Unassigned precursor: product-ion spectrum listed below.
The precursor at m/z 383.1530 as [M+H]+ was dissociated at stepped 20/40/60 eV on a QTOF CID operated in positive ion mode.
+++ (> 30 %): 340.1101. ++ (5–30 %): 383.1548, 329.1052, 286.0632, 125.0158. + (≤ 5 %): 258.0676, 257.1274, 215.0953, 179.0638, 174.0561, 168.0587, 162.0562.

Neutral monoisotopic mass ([M+H]+): 383.1530 - 1.0073 = 382.1457 Da
Accurate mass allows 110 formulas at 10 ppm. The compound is C22H23ClN2O2 (+2.4 ppm, 12 rings plus double bonds).
Candidate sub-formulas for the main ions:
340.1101 C20H19ClNO2+, loss of C2H5N
329.1052 C18H18ClN2O2+, loss of C4H6
286.0632 C16H13ClNO2+, loss of C6H11N
125.0158 C7H6Cl+, loss of C15H18N2O2; chlorobenzyl
Proposed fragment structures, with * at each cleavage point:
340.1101 *C(=O)c1ccccc1C(*)C(=O)N(Cc1ccccc1Cl)CC1CC1
329.1052 *N(Cc1ccccc1Cl)C(=O)C1CN(C)C(=O)c2ccccc21
125.0158 *Cc1ccccc1Cl
Solution: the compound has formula C22H23ClN2O2 and SMILES CN1CC(C(=O)N(Cc2ccccc2Cl)CC2CC2)c2ccccc2C1=O.
